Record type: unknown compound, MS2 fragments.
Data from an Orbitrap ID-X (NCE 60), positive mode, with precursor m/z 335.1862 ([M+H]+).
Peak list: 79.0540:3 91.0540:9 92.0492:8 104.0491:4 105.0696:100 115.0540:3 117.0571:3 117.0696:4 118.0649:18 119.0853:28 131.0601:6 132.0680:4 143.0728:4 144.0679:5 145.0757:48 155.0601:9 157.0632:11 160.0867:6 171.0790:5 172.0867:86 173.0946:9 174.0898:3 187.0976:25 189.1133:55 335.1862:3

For [M+H]+ the neutral molecule weighs 335.1862 - 1.0073 = 334.1789.
Mass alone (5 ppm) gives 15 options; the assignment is C20H22N4O, error -1.3 ppm, RDBE 12.
Interpreting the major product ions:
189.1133 C10H13N4+, loss of C10H10O
187.0976 C10H11N4+, loss of C10H12O
172.0867 C10H10N3+, loss of C10H13NO
145.0757 C9H9N2+, loss of C11H14N2O
119.0853 C9H11+, loss of C11H12N4O
118.0649 C8H8N+, loss of C12H15N3O
105.0696 C8H9+, loss of C12H14N4O
Fragment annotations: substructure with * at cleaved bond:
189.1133 *NCc1cncc(-c2ccnn2C)c1
187.0976 *NCc1cncc(-c2ccnn2C)c1
172.0867 *Cc1cncc(-c2ccnn2C)c1
119.0853 *CCc1ccccc1C
Candidate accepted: Cc1ccccc1CCC(=O)NCc1cncc(-c2ccnn2C)c1, C20H22N4O.
